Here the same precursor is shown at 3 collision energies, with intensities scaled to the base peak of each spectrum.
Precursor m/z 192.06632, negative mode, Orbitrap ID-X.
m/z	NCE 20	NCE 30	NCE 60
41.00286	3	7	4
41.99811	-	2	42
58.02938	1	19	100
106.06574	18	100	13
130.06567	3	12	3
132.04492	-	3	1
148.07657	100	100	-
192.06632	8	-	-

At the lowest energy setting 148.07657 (C9H10NO-) is the base peak; at the highest, 58.02938 (C2H4NO-) is.
- Selected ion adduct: [M-H]-
- Assign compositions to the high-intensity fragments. 148.07657 C9H10NO-; 130.06567 C9H8N-; 106.06574 C7H8N-; 58.02938 C2H4NO-; 41.99811 CNO-
- what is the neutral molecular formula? C10H11NO3
- Suggested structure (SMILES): CC(=O)Nc1cccc(C(=O)O)c1C
- Name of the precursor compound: 3-ACETAMIDO-2-METHYLBENZOIC ACID
